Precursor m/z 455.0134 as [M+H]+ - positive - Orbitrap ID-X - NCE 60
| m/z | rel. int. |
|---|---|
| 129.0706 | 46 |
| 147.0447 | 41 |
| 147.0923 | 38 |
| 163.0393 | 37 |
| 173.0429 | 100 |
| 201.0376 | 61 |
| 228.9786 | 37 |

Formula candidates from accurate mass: C18H15ClN2O6S2 (+0.3 ppm), C18H12ClF5O4S (-0.8 ppm), C12H17ClFO13P (-4.0 ppm); 210 CHNOPSFCl formulas within 5 ppm. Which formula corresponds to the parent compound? C18H15ClN2O6S2. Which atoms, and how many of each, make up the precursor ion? C18H16ClN2O6S2+. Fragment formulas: 201.0376 C12H9OS+; 163.0393 C9H7O3+; 147.0447 C9H7O2+. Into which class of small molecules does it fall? Benzodioxoles. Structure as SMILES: n1oc(NS(=O)(=O)c2ccsc2C(=O)Cc2cc3c(cc2C)OCO3)c(Cl)c1C. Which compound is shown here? Sitaxsentan.
